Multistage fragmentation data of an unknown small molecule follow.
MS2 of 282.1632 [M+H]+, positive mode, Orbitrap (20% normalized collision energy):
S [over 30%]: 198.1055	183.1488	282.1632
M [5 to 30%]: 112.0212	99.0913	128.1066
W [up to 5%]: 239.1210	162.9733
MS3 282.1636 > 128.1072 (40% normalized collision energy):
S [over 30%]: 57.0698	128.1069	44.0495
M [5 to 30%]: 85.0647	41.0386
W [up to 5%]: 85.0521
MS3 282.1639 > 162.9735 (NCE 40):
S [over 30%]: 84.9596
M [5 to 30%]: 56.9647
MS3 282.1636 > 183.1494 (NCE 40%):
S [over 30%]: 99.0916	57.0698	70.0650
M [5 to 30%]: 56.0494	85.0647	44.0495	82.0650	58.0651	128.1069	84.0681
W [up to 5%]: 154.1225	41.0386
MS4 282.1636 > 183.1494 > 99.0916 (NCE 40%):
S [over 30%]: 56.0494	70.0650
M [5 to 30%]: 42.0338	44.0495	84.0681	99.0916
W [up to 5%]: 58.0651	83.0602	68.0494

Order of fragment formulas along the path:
C14H24N3OS+ -(C7H10N2S)-> C7H14NO+
C14H24N3OS+ -(C4H5NS)-> C10H19N2O+ -(C5H8O)-> C5H11N2+
Elemental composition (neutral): C14H23N3OS
Write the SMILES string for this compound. CCCCC(=O)N1CCN(Cc2nc(C)cs2)CC1
